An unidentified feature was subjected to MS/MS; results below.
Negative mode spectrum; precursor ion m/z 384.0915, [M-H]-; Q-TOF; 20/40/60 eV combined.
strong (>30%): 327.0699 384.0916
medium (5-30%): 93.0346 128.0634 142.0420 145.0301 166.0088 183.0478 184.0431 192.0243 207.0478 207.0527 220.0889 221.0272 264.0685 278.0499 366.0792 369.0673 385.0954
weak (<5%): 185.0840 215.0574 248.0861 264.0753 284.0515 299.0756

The [M-H]- assignment implies a neutral mass of 384.0915 + 1.0073 = 385.0988 Da.
143 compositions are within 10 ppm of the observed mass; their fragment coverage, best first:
C18H13F2N5O3 +0.3 ppm, 92%
C13H19N7O3S2 -0.8 ppm, 92%
C12H15N7O8 +1.5 ppm, 90%
C20H19NO5S +1.0 ppm, 89%
Coverage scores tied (C20H19NO5S, C18H13F2N5O3); formula set to C20H19NO5S (+1.0 ppm, RDBE 12).
Fragment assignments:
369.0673 C19H15NO5S-, loss of a methyl radical (CH3)
366.0792 C20H16NO4S-, loss of water (H2O)
221.0272 C11H9O3S-, loss of C9H9NO2
183.0478 C9H11O2S-, loss of C11H7NO3
166.0088 C8H6O2S-, loss of C12H12NO3
145.0301 C9H5O2-, loss of C11H13NO3S
142.0420 C10H6O-, loss of C10H12NO4S
Give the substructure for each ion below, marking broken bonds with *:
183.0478 *C(C)c1ccc(S(C)(=O)=O)cc1
145.0301 *c1cc(=O)c2ccccc2o1
It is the C20H19NO5S compound drawn as CC(c1ccc(S(C)(=O)=O)cc1)N(C)C(=O)c1cc(=O)c2ccccc2o1.
